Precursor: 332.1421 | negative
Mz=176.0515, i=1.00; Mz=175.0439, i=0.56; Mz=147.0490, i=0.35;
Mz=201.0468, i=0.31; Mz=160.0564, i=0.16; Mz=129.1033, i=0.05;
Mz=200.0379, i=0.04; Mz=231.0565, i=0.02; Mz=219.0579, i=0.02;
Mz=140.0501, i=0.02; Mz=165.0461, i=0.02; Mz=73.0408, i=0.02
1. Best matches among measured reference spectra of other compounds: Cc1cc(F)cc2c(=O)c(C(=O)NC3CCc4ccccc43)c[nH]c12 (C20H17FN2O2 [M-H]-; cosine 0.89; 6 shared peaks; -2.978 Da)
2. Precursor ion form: [M-H]-
3. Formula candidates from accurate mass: C18H24NO3P (0.0 ppm), C10H26ClFN5O2P (-0.9 ppm), C17H20FN3O3 (+1.5 ppm), C20H19N3O2 (+5.0 ppm), C12H20F5N3O2 (+5.4 ppm); 46 CHNOPSFCl formulas within 10 ppm
4. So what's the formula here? C17H20FN3O3
5. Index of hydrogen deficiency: 9
6. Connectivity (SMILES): Cc1cc(F)cc2c(=O)c(C(=O)NCC(=O)NC(C)(C)C)c[nH]c12
7. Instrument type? Bruker timsTOF Pro 2
8. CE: 60 eV
9. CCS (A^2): 181.2
